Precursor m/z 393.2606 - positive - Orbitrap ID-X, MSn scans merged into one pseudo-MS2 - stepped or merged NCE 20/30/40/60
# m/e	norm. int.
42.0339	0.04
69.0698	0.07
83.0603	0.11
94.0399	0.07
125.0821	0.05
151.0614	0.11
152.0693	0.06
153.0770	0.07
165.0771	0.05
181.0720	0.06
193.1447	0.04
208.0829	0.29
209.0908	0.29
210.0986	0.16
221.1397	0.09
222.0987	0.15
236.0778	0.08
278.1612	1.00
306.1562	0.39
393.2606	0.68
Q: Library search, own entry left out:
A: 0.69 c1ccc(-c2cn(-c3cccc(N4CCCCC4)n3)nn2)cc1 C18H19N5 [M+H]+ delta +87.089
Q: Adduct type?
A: [M+H]+
Q: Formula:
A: C19H32N6O3
Q: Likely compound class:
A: Imidazopyrimidines / Purines and purine derivatives
Q: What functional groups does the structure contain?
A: amide; imidazole; pyrimidine
Q: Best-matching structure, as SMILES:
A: n1(C)c(=O)n(C)c(=O)c2c1nc(NCCC(C)C)n2CC(=O)NCCC(C)C
